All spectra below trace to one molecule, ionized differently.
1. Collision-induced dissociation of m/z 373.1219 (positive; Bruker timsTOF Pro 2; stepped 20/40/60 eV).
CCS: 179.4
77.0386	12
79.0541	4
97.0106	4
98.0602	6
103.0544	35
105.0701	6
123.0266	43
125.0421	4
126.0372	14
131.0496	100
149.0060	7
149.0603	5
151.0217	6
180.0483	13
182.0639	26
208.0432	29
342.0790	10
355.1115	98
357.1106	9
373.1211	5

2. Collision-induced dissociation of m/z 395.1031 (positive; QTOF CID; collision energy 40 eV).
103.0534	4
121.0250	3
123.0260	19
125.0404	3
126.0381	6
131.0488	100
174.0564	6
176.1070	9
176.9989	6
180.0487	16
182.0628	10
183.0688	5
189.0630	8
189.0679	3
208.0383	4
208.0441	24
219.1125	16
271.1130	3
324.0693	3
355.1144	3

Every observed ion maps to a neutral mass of 372.1146 from 373.1219 as [M+H]+, 372.1139 from 395.1031 as [M+Na]+.
What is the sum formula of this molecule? C19H20N2O4S
Major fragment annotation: from the [M+H]+ precursor, 355.1115 C19H19N2O3S+, 208.0432 C10H10NO2S+, 131.0496 C9H7O+, 123.0266 C7H7S+, 103.0544 C8H7+
Structure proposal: CN1C(=O)CC(C(=O)NCCc2ccc(C(=O)O)cc2)C1c1cccs1
